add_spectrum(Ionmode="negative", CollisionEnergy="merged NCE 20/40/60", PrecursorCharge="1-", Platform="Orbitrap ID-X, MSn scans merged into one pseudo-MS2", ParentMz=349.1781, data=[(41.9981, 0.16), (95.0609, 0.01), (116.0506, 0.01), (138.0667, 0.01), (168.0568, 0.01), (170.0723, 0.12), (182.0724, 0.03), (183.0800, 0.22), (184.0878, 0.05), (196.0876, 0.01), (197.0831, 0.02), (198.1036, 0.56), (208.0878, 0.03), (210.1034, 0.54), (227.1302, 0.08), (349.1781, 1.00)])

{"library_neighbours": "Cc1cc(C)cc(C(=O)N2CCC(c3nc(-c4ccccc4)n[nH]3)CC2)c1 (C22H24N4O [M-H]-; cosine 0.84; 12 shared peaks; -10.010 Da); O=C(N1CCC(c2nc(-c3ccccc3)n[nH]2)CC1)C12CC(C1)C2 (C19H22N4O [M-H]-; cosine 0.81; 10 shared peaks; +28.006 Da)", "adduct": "[M-H]-", "formula": "C19H22N6O", "fragments": "210.1034 C13H12N3-; 198.1036 C12H12N3-; 183.0800 C11H9N3-; 170.0723 C10H8N3-; 41.9981 CNO-", "diagnostic_ions": "41.9981 = cyanate", "smiles": "N1(C(=O)c2cc(C)n(C)n2)CCC(c2nc(-c3ccccc3)n[nH]2)CC1"}
